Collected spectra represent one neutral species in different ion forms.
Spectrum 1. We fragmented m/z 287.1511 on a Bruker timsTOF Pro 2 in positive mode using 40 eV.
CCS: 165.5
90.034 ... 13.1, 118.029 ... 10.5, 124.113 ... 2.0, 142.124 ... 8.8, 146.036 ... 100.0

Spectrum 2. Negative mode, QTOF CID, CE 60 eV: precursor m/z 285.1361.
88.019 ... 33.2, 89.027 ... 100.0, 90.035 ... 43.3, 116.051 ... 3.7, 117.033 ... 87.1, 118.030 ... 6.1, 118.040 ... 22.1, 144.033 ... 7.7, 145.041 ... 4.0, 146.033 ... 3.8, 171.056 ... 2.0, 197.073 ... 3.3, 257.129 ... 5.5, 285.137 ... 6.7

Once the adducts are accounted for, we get 286.1438 from 287.1511 as [M+H]+, 286.1434 from 285.1361 as [M-H]-.
Q: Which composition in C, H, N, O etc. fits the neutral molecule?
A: C15H18N4O2
Q: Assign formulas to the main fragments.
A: from the [M-H]- precursor, 118.040 C6H4N3-; 90.035 C6H4N-; 89.027 C6H3N-
Q: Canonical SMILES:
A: O=C(c1cccc2nn[nH]c12)N1CCC2OCCCC2C1
